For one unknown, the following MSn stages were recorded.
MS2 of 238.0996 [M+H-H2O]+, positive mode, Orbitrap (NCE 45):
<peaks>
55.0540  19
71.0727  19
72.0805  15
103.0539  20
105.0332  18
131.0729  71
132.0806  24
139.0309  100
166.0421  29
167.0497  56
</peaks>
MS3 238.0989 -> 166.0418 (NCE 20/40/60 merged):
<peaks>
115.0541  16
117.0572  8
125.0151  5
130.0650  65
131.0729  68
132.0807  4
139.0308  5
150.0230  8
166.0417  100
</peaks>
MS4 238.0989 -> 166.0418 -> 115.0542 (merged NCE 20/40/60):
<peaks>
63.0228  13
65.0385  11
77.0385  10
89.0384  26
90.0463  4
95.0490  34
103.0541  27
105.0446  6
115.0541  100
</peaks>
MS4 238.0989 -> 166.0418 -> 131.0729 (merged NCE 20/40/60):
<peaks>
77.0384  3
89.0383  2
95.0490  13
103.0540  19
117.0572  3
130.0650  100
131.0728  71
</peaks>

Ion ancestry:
C13H17ClNO+ -(C4H8O)-> C9H9ClN+ -(ClH2N)-> C9H7+
C13H17ClNO+ -(C4H8O)-> C9H9ClN+ -(Cl)-> C9H9N+
So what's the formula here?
C13H18ClNO2
Structure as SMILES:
CC1NC(C)(C)COC1(O)c1cccc(Cl)c1
Name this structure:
Radafaxine
